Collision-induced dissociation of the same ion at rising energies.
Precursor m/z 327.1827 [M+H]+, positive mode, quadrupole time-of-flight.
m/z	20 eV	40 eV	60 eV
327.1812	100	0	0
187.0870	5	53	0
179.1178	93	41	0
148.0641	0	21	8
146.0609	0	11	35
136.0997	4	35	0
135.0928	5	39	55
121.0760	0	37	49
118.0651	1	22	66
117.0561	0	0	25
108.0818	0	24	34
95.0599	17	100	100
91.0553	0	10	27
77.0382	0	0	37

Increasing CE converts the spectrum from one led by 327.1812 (C18H23N4O2+) to one led by 95.0599 (C5H7N2+).
- Label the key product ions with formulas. 187.0870 C11H11N2O+; 179.1178 C10H15N2O+; 148.0641 C8H8N2O+; 146.0609 C9H8NO+; 136.0997 C8H12N2+; 135.0928 C8H11N2+; 121.0760 C7H9N2+; 118.0651 C8H8N+
- Composition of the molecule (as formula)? C18H22N4O2
- Candidate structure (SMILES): Cc1nc2ccc(NCC3CCCOC3c3ccnn3C)cc2o1
- Which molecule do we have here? 2-methyl-N-{[(2R,3S)-2-(1-methyl-1H-pyrazol-5-yl)oxan-3-yl]methyl}-1,3-benzoxazol-6-amine
